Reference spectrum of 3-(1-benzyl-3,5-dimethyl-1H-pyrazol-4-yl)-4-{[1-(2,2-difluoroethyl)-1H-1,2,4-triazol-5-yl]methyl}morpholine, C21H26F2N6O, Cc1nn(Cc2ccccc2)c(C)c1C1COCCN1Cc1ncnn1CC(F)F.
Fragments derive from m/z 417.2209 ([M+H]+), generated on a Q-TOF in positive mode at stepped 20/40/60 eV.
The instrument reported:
[231.1059]=999 "C9H13F2N4O+"|[91.0543]=905 "C7H7+"|[98.0603]=691 "C5H8NO+"|[417.2210]=658 "C21H27F2N6O+"|
[284.1761]=306 "C17H22N3O+"|[199.1235]=260 "C13H15N2+"|[271.1683]=208|[189.0953]=196 "C7H11F2N4+"
